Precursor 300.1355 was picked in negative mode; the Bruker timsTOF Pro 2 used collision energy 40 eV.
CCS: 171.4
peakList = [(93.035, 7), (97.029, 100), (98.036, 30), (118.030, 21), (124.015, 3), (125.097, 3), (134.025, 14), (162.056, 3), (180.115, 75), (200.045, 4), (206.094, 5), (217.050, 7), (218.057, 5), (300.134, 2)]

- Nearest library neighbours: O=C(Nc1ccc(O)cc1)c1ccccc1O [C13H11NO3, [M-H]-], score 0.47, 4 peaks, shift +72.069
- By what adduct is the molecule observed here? [M-H]-
- Neutral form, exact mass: 301.1426
- What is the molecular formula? C16H19N3O3
- Seeing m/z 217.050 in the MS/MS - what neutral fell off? C6H11
- Output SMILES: O=C(Cc1noc(-c2ccccc2O)n1)NC1CCCCC1
- Chemical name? N-cyclohexyl-2-[5-(2-hydroxyphenyl)-1,2,4-oxadiazol-3-yl]acetamide
